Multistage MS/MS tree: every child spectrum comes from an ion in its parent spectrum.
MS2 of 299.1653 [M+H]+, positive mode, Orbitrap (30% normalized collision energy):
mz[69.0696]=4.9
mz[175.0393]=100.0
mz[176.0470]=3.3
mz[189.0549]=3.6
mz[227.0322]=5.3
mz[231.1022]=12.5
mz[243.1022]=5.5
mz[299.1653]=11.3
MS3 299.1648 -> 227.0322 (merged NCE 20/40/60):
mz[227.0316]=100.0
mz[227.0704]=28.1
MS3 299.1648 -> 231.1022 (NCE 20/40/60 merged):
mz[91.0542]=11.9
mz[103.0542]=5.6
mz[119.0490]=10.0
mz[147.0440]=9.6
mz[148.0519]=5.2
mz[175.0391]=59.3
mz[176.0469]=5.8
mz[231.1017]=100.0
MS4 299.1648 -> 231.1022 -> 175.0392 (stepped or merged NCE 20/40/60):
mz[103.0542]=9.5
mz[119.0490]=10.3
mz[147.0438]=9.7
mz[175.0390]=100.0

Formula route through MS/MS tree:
C19H23O3+ -(C5H8)-> C14H15O3+ -(C4H8)-> C10H7O3+
{"formula": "C19H22O3", "class": "Terpene lactones", "smiles": "CC(C)=CCCC(C)=CCc1cc2ccc(=O)oc2cc1O", "name": "Ostruthin", "reported_from": "Peucedanum ostruthium, Philotheca tomentella, Pamburus missionis, Luvunga scandens, among others"}
